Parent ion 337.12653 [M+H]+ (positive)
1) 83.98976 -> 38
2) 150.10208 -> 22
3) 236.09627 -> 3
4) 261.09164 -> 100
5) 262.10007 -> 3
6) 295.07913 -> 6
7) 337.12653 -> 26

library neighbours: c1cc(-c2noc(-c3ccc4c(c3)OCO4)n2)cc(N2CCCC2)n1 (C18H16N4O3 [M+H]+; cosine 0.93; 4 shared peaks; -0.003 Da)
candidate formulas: C14H20N6S2 (+0.5 ppm), C12H20F4O6 (-1.0 ppm), C8H17ClF4N8 (-2.5 ppm), C12H24Cl2F2N2O2 (+2.9 ppm), C13H21F5O2S (+3.0 ppm); 35 CHNOPSFCl formulas within 5 ppm
formula: C14H20N6S2
fragments: 295.07913 C11H15N6S2+; 261.09164 C11H13N6S+
rdbe: 8
groups: thioether; pyrazole
smiles: CC(C)Cc1cc(-c2nn3c(CSC(C)C)nnc3s2)n[nH]1
instrument: Orbitrap ID-X
collision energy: NCE 30
